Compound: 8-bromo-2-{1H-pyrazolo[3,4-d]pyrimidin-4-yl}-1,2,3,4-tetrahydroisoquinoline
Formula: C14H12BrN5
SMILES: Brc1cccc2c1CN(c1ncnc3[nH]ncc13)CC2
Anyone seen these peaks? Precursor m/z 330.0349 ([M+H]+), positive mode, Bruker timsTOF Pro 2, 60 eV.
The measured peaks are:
93.0455 / 10.8%; 94.0408 / 7.7%; 115.0548 / 35.3% <C9H7+>; 116.0622 / 36.3% <C9H8+>; 119.0359 / 18.9% <C5H3N4+>; 120.0562 / 3.9%; 121.0513 / 15.6% <C5H5N4+>; 130.0655 / 3.2% <C9H8N+>; 148.0622 / 100.0% <C6H6N5+>; 223.0986 / 4.4%
CCS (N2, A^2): 165.5
